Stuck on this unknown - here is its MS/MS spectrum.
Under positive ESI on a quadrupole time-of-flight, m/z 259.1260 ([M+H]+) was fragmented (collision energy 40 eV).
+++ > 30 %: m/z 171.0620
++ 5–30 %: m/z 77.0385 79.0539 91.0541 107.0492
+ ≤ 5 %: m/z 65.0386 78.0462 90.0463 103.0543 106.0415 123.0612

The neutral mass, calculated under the [M+H]+ assumption, is 259.1260 - 1.0073 = 258.1187 Da.
Of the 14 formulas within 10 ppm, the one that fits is C12H16F2N2O2 (+2.9 ppm, RDBE 5).
Here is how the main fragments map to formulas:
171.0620 C9H9F2O+, loss of C3H8N2O
107.0492 C7H7O+, loss of C5H10F2N2O
106.0415 C7H6O+, loss of C5H11F2N2O
91.0541 C7H7+, loss of C5H10F2N2O2; benzyl/tropylium
79.0539 C6H7+, loss of C6H10F2N2O2
78.0462 C6H6+, loss of C6H11F2N2O2
77.0385 C6H5+, loss of C6H12F2N2O2; phenyl
Explained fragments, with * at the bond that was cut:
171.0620 *Cc1cccc(OCC(F)F)c1
91.0541 *Cc1cccc(*)c1
79.0539 *c1cccc(*)c1
78.0462 *c1cccc(*)c1
This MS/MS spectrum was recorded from CCNC(=O)NCc1cccc(OCC(F)F)c1, which has the formula C12H16F2N2O2.
